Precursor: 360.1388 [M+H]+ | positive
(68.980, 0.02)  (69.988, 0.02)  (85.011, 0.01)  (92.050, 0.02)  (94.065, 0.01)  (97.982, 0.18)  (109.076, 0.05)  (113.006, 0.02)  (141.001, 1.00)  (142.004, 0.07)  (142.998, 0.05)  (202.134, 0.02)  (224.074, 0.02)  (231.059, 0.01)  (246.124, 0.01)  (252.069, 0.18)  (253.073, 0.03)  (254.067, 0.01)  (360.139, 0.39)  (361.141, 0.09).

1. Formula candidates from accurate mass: C18H21N3O3S (+3.2 ppm), C12H22N7O2PS (+6.1 ppm), C14H25Cl2F2N3O (-7.7 ppm), C15H23ClFN5S (-8.8 ppm); 77 CHNOPSFCl formulas within 10 ppm
2. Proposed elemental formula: C18H21N3O3S
3. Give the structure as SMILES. COc1csc(C(=O)N2CCCC(C(=O)Nc3ccc(C)cn3)C2)c1
4. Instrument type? Bruker timsTOF Pro 2
5. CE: 20/40/60 eV combined
6. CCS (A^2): 185.0
